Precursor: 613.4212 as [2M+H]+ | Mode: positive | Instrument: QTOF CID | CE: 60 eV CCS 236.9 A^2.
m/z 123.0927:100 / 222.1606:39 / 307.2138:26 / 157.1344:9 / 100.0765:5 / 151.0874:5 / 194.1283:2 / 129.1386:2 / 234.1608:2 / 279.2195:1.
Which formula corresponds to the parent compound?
C16H26N4O2
Present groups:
amide; lactam; piperazine; pyrazole
2D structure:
CCC1C(=O)N(CC)CCN1C(=O)C(C)c1c(C)n[nH]c1C
